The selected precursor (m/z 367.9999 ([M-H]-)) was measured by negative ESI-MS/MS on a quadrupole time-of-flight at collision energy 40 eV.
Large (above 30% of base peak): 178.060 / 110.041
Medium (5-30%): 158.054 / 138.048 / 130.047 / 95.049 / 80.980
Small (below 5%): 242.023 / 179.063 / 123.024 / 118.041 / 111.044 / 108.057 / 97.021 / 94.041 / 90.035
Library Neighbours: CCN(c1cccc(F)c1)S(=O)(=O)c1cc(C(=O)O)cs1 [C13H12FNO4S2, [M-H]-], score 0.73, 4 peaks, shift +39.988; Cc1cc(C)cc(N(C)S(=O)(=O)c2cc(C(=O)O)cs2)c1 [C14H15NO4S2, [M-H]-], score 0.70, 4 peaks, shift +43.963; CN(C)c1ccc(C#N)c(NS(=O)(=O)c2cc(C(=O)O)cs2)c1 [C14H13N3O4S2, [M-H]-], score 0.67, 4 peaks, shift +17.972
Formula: C11H10F3N3O4S2
Fragments: 178.060 C6H7F3N3-, 158.054 C6H6F2N3-, 138.048 C6H5FN3-, 130.047 C6H6F2N-, 80.980 C4HS-
Smiles: Cc1cc(NS(=O)(=O)c2cc(C(=O)O)cs2)nn1CC(F)(F)F
